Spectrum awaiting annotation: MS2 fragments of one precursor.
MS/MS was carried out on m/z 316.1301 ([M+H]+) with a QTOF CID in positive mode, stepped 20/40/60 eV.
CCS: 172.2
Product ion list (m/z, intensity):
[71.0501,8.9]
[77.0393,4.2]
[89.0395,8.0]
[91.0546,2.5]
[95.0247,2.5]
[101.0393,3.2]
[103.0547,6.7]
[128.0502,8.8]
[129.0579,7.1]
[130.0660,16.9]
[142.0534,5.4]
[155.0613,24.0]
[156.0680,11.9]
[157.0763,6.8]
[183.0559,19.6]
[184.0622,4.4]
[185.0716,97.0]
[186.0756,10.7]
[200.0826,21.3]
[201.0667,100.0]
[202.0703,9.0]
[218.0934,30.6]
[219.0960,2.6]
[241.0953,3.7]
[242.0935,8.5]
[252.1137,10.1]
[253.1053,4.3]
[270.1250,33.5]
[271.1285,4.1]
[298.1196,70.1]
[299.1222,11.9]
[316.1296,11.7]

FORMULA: C16H17N3O4
SMILES: O=C(O)c1ccn(-c2cccc(CNC(=O)C3CCCO3)c2)n1
